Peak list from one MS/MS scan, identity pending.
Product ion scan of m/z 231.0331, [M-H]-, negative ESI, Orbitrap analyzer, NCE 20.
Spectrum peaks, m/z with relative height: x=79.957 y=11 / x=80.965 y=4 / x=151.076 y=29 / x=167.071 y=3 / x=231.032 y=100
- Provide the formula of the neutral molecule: C9H12O5S
- Deduced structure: Cc1cc(OS(=O)(=O)O)c(C)c(O)c1C
